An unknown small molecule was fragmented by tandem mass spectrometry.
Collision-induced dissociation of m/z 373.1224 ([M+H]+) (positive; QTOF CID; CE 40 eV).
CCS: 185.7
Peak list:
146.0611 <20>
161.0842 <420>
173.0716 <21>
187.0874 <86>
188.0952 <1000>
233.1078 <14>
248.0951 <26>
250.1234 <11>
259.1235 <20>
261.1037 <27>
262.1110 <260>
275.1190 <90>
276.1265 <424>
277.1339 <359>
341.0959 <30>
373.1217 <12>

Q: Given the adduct [M+H]+, what is the neutral mass? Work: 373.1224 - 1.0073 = 372.1151 Da.
Got 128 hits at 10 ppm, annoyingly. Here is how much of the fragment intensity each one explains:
C12H20N8O2S2 +0.2 ppm, 100%
C17H14F2N6O2 +1.3 ppm, 100%
C14H15F3N6O3 -1.7 ppm, 100%
C19H20N2O4S +2.0 ppm, 100%
C11H16N8O7 +2.5 ppm, 100%
While C19H20N2O4S and C11H16N8O7 explain an equal share of the peaks, the assignment goes to C19H20N2O4S (+2.0 ppm, RDBE 11).
Fragment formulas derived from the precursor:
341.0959 C18H17N2O3S+, loss of methanol (CH4O)
188.0952 C11H12N2O+, loss of C8H9O3S
187.0874 C11H11N2O+, loss of C8H10O3S
Here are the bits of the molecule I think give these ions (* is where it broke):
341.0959 *Cc1cccc(S(=O)(=O)Nc2ccc3[nH]c(CC)cc(=O)c3c2)c1
188.0952 *Nc1ccc2[nH]c(CC)cc(=O)c2c1
187.0874 *Nc1ccc2[nH]c(CC)cc(=O)c2c1
Output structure CCc1cc(=O)c2cc(NS(=O)(=O)c3cccc(COC)c3)ccc2[nH]1, formula C19H20N2O4S.
